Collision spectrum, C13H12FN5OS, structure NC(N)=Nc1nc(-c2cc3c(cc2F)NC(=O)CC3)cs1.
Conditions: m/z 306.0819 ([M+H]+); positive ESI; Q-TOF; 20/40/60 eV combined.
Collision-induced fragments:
peak 306.083 100
peak 264.060 81
peak 289.056 44
peak 189.058 6
peak 180.029 6
peak 222.044 6
peak 237.050 6
peak 221.031 5
peak 178.067 5
peak 161.064 4
peak 202.033 3
peak 247.042 3
Collision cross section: 173.3
